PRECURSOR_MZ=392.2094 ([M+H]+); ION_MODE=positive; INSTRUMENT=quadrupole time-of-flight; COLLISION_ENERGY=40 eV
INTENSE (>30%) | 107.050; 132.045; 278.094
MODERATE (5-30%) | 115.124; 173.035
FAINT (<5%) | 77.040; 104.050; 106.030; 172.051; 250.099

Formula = C22H25N5O2
Groups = amide; tertiary amine; benzene ring; pyridine; piperazine
Smiles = CCN1CCN(Cc2ccc(NC(=O)c3cc(-c4cccnc4)on3)cc2)CC1
